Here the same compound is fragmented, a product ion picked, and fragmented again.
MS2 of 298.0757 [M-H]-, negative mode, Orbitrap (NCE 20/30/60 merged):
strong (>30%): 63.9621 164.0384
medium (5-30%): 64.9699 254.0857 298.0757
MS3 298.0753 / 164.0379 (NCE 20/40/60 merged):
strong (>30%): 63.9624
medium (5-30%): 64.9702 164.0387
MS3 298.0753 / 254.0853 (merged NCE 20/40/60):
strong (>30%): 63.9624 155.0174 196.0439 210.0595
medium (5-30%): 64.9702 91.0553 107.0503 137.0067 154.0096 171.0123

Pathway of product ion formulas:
C13H16NO5S-, minus C8H6O2 gives C5H10NO3S-
C13H16NO5S-, minus CO2 gives C12H16NO3S-
Formula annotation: C13H17NO5S. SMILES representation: Cc1c(C(=O)O)cccc1S(=O)(=O)N1CCOC(C)C1.
